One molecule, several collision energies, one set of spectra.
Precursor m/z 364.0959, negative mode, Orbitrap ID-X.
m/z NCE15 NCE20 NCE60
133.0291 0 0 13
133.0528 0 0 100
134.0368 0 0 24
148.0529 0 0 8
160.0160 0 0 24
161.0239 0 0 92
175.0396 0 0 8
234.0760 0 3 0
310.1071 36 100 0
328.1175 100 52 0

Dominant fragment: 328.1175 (C18H18NO5-) at low energy, 133.0528 (C8H7NO-) at high energy.
Adduct: [M+Cl]-
Formula: C18H19NO5
Name: N-Feruloyloctopamine
Smiles: COc1cc(C=CC(=O)NCC(O)c2ccc(O)cc2)ccc1O
